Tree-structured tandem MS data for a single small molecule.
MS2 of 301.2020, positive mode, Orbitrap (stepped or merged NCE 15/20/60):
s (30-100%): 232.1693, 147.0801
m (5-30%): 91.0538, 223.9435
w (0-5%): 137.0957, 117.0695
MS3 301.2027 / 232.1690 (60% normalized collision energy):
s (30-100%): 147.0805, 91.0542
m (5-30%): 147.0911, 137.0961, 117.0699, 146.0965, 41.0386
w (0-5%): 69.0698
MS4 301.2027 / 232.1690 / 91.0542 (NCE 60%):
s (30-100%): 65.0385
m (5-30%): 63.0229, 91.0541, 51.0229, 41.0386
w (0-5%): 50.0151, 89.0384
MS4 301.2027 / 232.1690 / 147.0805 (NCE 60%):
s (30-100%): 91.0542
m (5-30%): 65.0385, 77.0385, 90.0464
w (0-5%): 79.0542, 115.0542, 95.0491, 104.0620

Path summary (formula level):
C17H25N4O+, minus C2H3N3 gives C15H22NO+, minus C8H15NO gives C7H7+
C17H25N4O+, minus C2H3N3 gives C15H22NO+, minus C5H11N gives C10H11O+
adduct: [M+H]+
formula: C17H24N4O
smiles: CCCc1ccc(C(=O)NC(Cn2ccnn2)C(C)C)cc1
